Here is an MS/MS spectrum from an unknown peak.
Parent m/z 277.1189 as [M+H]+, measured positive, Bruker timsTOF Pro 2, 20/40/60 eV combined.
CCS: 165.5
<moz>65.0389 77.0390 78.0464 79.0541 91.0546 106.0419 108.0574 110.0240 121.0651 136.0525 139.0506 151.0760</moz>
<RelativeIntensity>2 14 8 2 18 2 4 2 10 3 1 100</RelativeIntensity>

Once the [M+H]+ adduct is accounted for, M = 277.1189 - 1.0073 = 276.1116 Da.
Accurate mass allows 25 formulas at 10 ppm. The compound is C14H16N2O4 (+2.2 ppm, 8 rings plus double bonds).
How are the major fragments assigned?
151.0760 C9H11O2+, loss of C5H6N2O2
121.0651 C8H9O+, loss of C6H8N2O3
108.0574 C7H8O+, loss of C7H9N2O3
91.0546 C7H7+, loss of C7H10N2O4; benzyl/tropylium
78.0464 C6H6+, loss of C8H11N2O4
77.0390 C6H5+, loss of C8H12N2O4; phenyl
Fragment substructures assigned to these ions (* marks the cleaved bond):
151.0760 *Cc1cc(OC)cc(OC)c1
Note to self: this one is COc1cc(CNC(=O)c2cc(C)no2)cc(OC)c1, C14H16N2O4.
